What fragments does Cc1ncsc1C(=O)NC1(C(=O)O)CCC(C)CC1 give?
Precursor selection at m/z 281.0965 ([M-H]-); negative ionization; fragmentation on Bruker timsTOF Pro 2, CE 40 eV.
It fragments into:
abundant: 70.9957 / 98.0069. low abundance: 139.0764.
Collision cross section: 238.4
